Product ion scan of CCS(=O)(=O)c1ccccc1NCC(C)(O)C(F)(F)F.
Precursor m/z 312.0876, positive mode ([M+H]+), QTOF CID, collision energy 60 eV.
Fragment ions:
strong (>30%): [93.0580, 106.0654 [C7H8N+], 80.0511, 105.0155 [C4H3F2O+], 92.0500, 140.0173, 162.0719, 160.0224, 136.0224, 180.0627, 109.0113, 97.0115, 124.0222, 122.0066, 150.0381, 77.0206 [C3H3F2+], 150.0013 [C7H4NOS+], 112.0217 [C5H6NS+], 106.0287, 108.0450]
